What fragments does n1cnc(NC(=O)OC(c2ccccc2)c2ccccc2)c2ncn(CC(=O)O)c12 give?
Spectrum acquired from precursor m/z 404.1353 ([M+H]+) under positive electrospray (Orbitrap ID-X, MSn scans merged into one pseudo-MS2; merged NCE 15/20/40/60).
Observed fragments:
167.0855  1.00 = C13H11+, 165.0698  0.67 = C13H9+, 152.0619  0.43, 166.0777  0.13 = C13H10+, 164.0620  0.12 = C13H8+,
163.0542  0.10 = C13H7+, 150.0463  0.09, 128.0620  0.07, 115.0542  0.05, 151.0541  0.05,
141.0698  0.04, 360.1456  0.04 = C20H18N5O2+, 139.0542  0.04, 126.0463  0.03, 162.0464  0.02
